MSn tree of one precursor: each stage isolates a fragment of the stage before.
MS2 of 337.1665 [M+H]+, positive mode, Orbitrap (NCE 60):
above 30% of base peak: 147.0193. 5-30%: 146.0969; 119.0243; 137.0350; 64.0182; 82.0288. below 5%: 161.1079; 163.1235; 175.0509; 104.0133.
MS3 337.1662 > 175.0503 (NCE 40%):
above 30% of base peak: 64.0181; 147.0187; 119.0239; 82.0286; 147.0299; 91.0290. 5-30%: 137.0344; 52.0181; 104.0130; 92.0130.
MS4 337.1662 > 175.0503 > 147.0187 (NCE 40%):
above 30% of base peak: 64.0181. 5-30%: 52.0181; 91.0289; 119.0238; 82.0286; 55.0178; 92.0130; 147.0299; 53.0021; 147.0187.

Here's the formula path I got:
C19H21N4O2+ -(C10H14N2)-> C9H7N2O2+ -(C2H4)-> C7H3N2O2+
- What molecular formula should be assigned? C19H20N4O2
- SMILES: CCc1noc2ncc(C(=O)N3CCC(c4ccccn4)CC3)cc12
